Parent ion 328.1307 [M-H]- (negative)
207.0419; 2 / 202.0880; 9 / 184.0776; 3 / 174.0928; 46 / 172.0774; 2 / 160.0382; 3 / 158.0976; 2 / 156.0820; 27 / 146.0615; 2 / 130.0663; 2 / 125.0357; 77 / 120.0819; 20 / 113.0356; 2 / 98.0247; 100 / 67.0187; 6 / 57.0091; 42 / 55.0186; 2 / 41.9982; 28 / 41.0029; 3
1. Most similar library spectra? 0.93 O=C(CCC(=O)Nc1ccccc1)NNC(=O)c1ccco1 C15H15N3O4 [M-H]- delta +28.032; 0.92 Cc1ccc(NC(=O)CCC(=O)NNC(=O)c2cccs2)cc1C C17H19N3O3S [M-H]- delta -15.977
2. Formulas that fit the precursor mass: C17H19N3O4 (+1.3 ppm), C12H22F3N3O2S (-1.5 ppm), C11H25Cl2N5O2 (-1.7 ppm), C18H15N7 (-2.8 ppm); 22 CHNOPSFCl formulas within 5 ppm
3. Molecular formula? C17H19N3O4
4. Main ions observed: 202.0880 C12H12NO2-, 174.0928 C11H12NO-, 156.0820 C11H10N-, 125.0357 C5H5N2O2-, 120.0819 C8H10N-, 98.0247 C4H4NO2-, 57.0091 CHN2O-, 41.9982 CNO-
5. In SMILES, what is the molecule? Cc1ccc(NC(=O)CCC(=O)NNC(=O)c2ccco2)c(C)c1
6. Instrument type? Orbitrap ID-X
7. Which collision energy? NCE 60%
